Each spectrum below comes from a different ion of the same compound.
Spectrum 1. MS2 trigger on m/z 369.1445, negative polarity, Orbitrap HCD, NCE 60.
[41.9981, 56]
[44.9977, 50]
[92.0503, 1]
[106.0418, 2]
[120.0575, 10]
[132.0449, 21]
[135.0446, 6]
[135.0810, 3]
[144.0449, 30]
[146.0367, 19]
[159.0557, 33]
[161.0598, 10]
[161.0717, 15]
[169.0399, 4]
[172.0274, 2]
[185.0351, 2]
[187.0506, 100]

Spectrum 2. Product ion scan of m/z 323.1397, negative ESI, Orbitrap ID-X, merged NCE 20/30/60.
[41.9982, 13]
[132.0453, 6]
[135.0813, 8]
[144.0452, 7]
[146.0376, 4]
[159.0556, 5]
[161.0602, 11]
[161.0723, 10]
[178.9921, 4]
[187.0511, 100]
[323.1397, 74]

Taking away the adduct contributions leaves 324.1463 from 369.1445 as [M+HCOO]-, 324.1470 from 323.1397 as [M-H]-.
Formula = C19H20N2O3
Fragments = from the [M+HCOO]- precursor, 187.0506 C10H7N2O2-, 159.0557 C9H7N2O-, 144.0449 C9H6NO-, 132.0449 C8H6NO-, 41.9981 CNO-
Smiles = COc1cc(CC(=O)Nc2cccc3c2CCNC3=O)ccc1C
Name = 2-(3-methoxy-4-methylphenyl)-N-(1-oxo-1,2,3,4-tetrahydroisoquinolin-5-yl)acetamide
